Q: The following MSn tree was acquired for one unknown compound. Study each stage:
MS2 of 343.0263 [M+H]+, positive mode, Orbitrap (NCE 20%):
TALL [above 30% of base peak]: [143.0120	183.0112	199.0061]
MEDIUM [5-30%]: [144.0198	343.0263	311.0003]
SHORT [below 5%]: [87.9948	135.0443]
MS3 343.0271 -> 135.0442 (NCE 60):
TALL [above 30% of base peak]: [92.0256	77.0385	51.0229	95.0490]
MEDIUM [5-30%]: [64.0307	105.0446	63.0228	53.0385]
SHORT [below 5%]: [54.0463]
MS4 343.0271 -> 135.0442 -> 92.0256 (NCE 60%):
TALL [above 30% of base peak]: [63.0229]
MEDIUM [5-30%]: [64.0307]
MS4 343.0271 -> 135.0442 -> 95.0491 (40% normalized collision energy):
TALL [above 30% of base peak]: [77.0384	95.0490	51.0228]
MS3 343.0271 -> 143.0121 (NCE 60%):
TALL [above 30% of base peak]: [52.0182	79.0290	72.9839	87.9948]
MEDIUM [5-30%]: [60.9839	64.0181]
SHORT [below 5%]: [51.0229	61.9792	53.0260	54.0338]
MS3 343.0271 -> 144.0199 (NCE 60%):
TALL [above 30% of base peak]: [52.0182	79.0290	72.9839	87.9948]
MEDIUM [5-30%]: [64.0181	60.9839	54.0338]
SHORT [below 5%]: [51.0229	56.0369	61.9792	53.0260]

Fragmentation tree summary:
C12H12ClN4O4S+ -(C4H5ClN4O2S)-> C8H7O2+ -(C2H3O)-> C6H4O+
C12H12ClN4O4S+ -(C4H5ClN4O2S)-> C8H7O2+ -(C2O)-> C6H7O+
{"formula": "C12H11ClN4O4S", "smiles": "COC(=O)c1ccccc1S(=O)(=O)NNc1ccc(Cl)nn1"}
